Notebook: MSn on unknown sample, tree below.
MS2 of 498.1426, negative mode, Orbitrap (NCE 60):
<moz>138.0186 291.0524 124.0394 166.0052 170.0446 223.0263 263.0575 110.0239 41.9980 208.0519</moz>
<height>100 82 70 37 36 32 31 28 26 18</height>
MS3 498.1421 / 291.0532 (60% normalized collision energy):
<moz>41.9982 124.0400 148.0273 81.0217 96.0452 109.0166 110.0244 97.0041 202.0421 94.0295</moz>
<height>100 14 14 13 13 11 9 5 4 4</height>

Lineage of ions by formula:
C25H25ClN3O6-, minus C11H13NO3 gives C14H12ClN2O3-
adduct: [M+HCOO]-
formula: C24H24ClN3O4
class: Organic acids and derivatives > Peptidomimetics > Hybrid peptides
smiles: COC(=O)C(Cc1c[nH]c2ccccc12)NC(=O)C1CC(=O)N(Cc2ccc(Cl)cc2)C1
